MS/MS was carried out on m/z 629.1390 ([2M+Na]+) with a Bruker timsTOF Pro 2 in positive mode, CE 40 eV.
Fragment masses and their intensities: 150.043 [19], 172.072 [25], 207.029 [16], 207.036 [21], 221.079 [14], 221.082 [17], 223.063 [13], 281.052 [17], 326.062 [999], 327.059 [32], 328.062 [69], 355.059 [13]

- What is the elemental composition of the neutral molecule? C13H15F2NO3S
- Resolved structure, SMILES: CS(=O)(=O)c1ccc(F)c(C(=O)NC2CCCC2)c1F
